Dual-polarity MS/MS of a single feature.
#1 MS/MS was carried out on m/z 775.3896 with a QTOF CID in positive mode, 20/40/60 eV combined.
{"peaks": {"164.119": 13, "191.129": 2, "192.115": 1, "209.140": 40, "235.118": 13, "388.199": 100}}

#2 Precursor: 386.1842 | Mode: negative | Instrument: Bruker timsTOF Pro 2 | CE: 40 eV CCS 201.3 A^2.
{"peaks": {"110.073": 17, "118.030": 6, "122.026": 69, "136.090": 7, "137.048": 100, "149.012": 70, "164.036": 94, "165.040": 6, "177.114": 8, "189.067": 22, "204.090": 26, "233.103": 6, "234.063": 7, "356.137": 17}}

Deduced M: 387.1912 from 775.3896 as [2M+H]+, 387.1915 from 386.1842 as [M-H]-.
{"formula": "C19H25N5O4", "fragments": "from the [2M+H]+ precursor, 388.199 C19H26N5O4+, 209.140 C10H17N4O+, 164.119 C9H14N3+", "smiles": "COc1ccc(NC(=O)NC2CCCN(c3cc(C)nn3C)C2=O)cc1OC"}
